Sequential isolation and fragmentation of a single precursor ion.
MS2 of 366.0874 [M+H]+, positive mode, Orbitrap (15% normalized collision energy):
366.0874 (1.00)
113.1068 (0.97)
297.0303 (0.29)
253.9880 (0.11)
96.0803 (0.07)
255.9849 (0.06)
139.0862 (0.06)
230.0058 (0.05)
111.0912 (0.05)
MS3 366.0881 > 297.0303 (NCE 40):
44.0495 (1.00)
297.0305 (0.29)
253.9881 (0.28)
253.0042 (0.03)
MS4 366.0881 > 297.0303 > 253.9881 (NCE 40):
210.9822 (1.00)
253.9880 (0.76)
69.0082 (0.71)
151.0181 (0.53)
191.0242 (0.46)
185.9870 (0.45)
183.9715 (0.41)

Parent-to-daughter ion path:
C16H18Cl2N5O+ -(C4H7N)-> C12H11Cl2N4O+ -(C2H5N)-> C10H6Cl2N3O+
Q: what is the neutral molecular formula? C16H17Cl2N5O. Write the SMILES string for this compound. O=C(NCCN1CC=CC1)Nc1ccn(-c2ccc(Cl)cc2Cl)n1.
